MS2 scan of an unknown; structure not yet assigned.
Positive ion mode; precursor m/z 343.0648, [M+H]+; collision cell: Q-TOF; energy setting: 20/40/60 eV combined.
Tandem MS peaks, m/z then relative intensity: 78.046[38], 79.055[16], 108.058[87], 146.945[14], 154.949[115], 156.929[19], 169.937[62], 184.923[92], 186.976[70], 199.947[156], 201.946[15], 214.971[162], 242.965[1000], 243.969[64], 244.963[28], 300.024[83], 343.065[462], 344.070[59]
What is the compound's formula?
C14H19BrN2O3
SMILES:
COc1cc(C(=O)N2CCCNCC2)cc(OC)c1Br
Library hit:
1-(4-bromo-3,5-dimethoxybenzoyl)-1,4-diazepane
